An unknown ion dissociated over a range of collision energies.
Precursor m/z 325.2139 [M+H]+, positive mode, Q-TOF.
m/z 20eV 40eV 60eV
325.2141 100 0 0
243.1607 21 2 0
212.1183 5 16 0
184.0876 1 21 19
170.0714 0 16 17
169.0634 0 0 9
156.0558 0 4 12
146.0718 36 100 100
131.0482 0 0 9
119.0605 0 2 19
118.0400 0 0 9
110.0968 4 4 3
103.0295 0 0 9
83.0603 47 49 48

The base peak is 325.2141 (C18H25N6+) when the collision energy is low and 146.0718 (C8H8N3+) when it is high.
Fragment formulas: 243.1607 C14H19N4+; 212.1183 C13H14N3+; 184.0876 C11H10N3+; 170.0714 C10H8N3+; 156.0558 C9H6N3+; 146.0718 C8H8N3+; 119.0605 C7H7N2+; 83.0603 C4H7N2+
Top-ranked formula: C18H24N6
Please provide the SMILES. CN(CC1CCCN(C)C1c1cncn1C)c1ccc(C#N)nc1
